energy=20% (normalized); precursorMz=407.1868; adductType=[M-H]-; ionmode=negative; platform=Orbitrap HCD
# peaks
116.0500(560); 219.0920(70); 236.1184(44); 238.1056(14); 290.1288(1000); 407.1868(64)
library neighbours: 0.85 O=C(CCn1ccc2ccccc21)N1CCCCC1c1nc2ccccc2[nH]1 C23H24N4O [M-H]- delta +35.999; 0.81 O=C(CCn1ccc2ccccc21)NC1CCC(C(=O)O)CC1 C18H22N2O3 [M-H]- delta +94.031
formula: C26H24N4O
fragments: 290.1288 C18H16N3O-; 236.1184 C15H14N3-; 219.0920 C15H11N2-; 116.0500 C8H6N-
groups: amide, benzene ring, indole, imidazole
smiles: O=C(CCn1ccc2ccccc21)NC(Cc1ccccc1)c1nc2ccccc2[nH]1
